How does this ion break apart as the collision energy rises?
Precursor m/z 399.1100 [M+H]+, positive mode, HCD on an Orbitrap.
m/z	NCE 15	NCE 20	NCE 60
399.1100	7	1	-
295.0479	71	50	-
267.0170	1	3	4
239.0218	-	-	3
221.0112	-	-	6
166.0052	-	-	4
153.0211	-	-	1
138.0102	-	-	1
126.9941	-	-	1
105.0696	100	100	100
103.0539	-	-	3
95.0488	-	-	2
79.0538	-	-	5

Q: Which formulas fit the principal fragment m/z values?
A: 295.0479 C13H12ClN2O4+; 105.0696 C8H9+
Q: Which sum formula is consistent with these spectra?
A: C21H19ClN2O4
Q: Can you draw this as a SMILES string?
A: c1(C)ccc(COc2cc(=O)n(-c3ccccc3Cl)nc2C(=O)OCC)cc1
